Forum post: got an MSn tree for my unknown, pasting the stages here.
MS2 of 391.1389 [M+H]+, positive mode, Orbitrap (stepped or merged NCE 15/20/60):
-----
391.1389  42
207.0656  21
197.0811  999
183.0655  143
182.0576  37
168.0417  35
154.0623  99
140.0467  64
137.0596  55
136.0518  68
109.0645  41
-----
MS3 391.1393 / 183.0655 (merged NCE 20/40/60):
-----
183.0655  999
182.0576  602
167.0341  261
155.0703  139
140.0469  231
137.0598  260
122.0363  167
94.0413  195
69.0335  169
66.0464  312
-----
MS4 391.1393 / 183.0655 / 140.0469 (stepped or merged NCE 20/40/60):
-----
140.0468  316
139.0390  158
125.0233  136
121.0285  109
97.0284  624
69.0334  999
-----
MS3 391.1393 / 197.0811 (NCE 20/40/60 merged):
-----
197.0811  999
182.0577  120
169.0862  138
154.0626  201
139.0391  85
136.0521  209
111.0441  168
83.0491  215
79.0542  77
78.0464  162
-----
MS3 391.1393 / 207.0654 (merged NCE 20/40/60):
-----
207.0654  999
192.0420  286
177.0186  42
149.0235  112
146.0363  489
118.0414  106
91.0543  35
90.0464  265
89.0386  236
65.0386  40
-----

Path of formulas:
C20H23O8+, minus C11H12O4 gives C9H11O4+, minus C2H3O gives C7H8O3+
C20H23O8+, minus C10H10O4 gives C10H13O4+
C20H23O8+, minus C9H12O4 gives C11H11O4+
Question: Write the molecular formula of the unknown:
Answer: C20H22O8
Question: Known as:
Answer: challenge-224
Question: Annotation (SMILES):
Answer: COc1cc2c(c(OC)c1OC)OCC1c3cc(O)c(OC)c(OC)c3OC21
